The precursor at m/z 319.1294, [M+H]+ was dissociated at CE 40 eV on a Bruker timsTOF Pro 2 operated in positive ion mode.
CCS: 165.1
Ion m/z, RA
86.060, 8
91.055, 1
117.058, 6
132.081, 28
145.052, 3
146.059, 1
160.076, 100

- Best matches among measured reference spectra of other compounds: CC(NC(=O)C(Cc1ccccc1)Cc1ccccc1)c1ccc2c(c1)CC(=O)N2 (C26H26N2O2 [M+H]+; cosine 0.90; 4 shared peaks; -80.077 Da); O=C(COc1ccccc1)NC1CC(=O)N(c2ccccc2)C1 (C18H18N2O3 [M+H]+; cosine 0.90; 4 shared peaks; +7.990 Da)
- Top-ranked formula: C16H18N2O5
- What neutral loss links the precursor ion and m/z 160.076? C6H9NO4
- Calculate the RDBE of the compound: 9
- Structural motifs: carboxylic acid; amide; lactam; benzene ring; morpholine
- Canonical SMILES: CN1C(=O)CC(C(=O)N2CCOCC2C(=O)O)c2ccccc21
